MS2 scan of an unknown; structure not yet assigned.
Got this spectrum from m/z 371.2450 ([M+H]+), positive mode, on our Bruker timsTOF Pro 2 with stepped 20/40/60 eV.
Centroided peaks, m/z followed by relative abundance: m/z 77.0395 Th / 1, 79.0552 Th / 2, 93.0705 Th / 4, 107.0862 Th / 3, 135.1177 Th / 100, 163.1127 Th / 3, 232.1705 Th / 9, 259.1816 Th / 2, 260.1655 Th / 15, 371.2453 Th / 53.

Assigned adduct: [M+H]+. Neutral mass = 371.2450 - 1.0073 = 370.2377 Da.
36 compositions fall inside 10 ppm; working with C21H30N4O2 (+2.3 ppm; RDBE 9).
The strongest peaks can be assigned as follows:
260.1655 C16H22NO2+, loss of C5H9N3
232.1705 C15H22NO+, loss of C6H9N3O
163.1127 C11H15O+, loss of C10H16N4O
135.1177 C10H15+, loss of C11H16N4O2
93.0705 C7H9+, loss of C14H22N4O2
So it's O=C(NCCc1ncc[nH]1)C1CCCN1C(=O)C12CC3CC(CC(C3)C1)C2, which fits C21H30N4O2.
